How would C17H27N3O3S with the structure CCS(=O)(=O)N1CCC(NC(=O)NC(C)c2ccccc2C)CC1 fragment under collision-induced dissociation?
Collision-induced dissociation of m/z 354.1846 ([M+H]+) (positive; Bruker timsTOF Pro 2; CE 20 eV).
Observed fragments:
**strong (>30%)** 119.086, 176.075, 193.101
**medium (5-30%)** 195.098, 219.080, 236.106, 311.179, 354.185
**weak (<5%)** 122.028, 178.071
